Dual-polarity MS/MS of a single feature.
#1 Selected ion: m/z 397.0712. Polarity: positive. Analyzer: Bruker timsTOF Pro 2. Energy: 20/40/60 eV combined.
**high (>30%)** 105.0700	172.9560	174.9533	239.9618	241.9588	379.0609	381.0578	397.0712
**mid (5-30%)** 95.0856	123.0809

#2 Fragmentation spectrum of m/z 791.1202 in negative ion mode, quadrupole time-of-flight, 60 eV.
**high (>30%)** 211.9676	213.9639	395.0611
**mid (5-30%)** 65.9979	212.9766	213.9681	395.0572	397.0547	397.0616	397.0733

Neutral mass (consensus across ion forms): 396.0639 from 397.0712 as [M+H]+, 396.0637 from 791.1202 as [2M-H]-
1. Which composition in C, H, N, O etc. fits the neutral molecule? C18H18Cl2N2O4
2. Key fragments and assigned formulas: from the [M+H]+ precursor, 379.0609 C18H17Cl2N2O3+; 239.9618 C10H4Cl2NO2+; 123.0809 C8H11O+; 105.0700 C8H9+; 95.0856 C7H11+
3. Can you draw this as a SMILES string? O=C(O)CCC1CCN(C(=O)c2cc(-c3c(Cl)cccc3Cl)on2)CC1
4. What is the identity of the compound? 3-{1-[5-(2,6-dichlorophenyl)-1,2-oxazole-3-carbonyl]piperidin-4-yl}propanoic acid
